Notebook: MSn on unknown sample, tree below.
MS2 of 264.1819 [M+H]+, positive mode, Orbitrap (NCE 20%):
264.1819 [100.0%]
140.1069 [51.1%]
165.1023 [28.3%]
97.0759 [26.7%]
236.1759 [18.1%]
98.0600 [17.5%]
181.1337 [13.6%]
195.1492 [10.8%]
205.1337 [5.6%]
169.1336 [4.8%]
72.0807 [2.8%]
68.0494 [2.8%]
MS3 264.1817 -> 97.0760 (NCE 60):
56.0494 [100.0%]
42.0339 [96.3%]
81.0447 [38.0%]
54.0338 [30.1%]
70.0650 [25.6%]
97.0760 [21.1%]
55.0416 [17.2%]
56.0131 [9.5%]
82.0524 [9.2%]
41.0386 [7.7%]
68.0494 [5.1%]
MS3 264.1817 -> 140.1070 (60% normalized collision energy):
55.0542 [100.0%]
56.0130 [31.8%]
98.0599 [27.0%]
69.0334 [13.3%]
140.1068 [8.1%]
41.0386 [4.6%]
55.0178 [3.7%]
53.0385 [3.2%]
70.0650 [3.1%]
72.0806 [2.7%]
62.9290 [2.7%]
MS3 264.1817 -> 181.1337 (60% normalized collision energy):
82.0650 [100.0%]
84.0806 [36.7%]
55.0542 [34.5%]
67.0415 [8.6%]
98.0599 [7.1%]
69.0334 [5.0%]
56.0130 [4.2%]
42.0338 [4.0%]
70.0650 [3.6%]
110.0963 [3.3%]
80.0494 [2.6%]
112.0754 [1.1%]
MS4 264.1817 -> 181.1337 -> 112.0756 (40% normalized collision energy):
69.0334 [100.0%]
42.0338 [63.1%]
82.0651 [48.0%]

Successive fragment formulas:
C13H22N5O+ -(C8H13N3O)-> C5H9N2+
C13H22N5O+ -(C5H8N4)-> C8H14NO+
C13H22N5O+ -(C3H5N3)-> C10H17N2O+ -(C4H7N)-> C6H10NO+
{"formula": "C13H21N5O", "smiles": "c1(CN2CCC(C(=O)N3CCCC3)C2)cn(C)nn1"}
